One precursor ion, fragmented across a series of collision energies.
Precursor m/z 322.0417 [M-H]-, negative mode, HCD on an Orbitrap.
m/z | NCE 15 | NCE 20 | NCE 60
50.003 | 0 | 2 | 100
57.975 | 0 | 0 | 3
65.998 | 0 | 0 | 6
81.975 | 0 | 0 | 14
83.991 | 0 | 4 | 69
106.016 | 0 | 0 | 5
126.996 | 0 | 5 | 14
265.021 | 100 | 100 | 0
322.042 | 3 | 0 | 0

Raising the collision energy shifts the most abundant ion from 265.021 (C12H10ClN2OS-) to 50.003 (C3N-).
- What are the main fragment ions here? 265.021 C12H10ClN2OS-, 81.975 C3NS-, 50.003 C3N-
- Proposed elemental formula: C14H14ClN3O2S
- Any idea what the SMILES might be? CNC(=O)c1nc(C(=O)NCCc2ccc(Cl)cc2)cs1
- Name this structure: N4-[2-(4-CHLOROPHENYL)ETHYL]-N2-METHYL-1,3-THIAZOLE-2,4-DICARBOXAMIDE
